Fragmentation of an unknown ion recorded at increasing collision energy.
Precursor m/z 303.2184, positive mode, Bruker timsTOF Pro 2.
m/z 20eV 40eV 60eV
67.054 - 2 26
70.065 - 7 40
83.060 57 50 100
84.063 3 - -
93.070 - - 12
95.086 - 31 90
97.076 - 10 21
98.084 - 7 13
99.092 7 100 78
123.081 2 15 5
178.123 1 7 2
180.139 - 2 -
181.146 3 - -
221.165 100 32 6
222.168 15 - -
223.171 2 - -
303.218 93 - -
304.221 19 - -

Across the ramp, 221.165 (C13H21N2O+) is the base peak at the low end and 83.060 (C4H7N2+) at the high end.
Q: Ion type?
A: [M+H]+
Q: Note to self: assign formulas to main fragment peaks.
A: 221.165 C13H21N2O+; 123.081 C8H11O+; 99.092 C5H11N2+; 98.084 C5H10N2+; 97.076 C5H9N2+; 95.086 C7H11+; 93.070 C7H9+; 83.060 C4H7N2+
Q: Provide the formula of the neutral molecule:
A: C17H26N4O
Q: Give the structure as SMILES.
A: CN1CCN(C(=O)CC2=CCCCC2)CC1c1nccn1C
